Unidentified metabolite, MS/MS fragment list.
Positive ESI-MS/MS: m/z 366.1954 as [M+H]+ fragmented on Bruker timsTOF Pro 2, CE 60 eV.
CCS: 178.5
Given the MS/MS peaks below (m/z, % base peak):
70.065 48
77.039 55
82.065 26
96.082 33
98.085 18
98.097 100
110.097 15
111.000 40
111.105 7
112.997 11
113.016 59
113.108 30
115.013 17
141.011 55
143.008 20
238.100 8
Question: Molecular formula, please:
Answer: C19H28ClN3O2
Question: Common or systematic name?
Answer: 2-(2-chlorophenoxy)-1-{4-[(4-methylpiperazin-1-yl)methyl]piperidin-1-yl}ethan-1-one
Question: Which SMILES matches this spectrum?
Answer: CN1CCN(CC2CCN(C(=O)COc3ccccc3Cl)CC2)CC1
